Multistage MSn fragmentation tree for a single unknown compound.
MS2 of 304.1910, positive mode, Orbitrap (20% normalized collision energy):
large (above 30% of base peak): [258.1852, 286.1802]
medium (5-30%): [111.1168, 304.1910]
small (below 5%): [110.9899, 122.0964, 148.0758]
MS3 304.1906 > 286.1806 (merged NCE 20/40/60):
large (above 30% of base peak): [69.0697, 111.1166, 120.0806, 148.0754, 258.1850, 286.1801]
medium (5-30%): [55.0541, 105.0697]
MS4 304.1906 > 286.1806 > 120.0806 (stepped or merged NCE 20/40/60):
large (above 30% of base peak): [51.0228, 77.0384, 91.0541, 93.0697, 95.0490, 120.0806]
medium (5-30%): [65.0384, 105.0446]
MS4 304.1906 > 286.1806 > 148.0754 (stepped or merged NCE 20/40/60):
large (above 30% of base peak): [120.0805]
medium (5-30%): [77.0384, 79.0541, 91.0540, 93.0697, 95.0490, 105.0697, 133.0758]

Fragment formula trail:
C18H26NO3+ -(H2O)-> C18H24NO2+ -(C10H14O2)-> C8H10N+
C18H26NO3+ -(H2O)-> C18H24NO2+ -(C9H14O)-> C9H10NO+
adduct	[M+H]+
formula	C18H25NO3
smiles	Cc1ccc(NC(=O)C2CCC(C)(C(=O)O)C2(C)C)cc1C
